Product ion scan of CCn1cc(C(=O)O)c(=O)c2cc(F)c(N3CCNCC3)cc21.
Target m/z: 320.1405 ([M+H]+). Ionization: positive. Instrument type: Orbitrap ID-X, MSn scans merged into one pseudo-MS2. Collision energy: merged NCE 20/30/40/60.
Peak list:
m/z 162.0348 / 4; 163.0426 / 5; 176.0742 / 5; 185.0707 / 5; 191.0612 / 11; 198.0659 / 4; 203.0612 / 11; 204.0691 / 4; 205.0769 / 32; 212.0816 / 6; 219.0925 / 23; 226.0972 / 7; 227.1051 / 5; 228.1128 / 6; 231.0559 / 5; 233.1082 / 100; 256.1439 / 51; 276.1503 / 81; 320.1400 / 36
